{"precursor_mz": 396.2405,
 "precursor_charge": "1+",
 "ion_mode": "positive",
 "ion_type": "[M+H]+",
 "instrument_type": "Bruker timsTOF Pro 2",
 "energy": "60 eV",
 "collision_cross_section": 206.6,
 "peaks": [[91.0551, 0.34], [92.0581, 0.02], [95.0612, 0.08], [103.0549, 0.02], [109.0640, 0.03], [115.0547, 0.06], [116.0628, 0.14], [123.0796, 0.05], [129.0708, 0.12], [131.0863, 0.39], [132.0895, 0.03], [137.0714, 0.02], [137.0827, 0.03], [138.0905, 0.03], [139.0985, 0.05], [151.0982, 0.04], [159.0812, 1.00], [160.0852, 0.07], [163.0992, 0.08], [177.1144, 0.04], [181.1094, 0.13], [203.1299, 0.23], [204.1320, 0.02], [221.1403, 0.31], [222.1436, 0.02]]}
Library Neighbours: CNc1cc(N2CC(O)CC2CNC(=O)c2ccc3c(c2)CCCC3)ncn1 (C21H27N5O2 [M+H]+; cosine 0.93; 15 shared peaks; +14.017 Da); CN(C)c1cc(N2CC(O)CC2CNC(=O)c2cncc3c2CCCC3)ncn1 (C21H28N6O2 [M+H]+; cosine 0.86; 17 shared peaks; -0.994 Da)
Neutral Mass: 395.2321
Formula: C22H29N5O2
Rdbe: 11
Smiles: CN(C)c1cc(N2CC(O)CC2CNC(=O)c2ccc3c(c2)CCCC3)ncn1
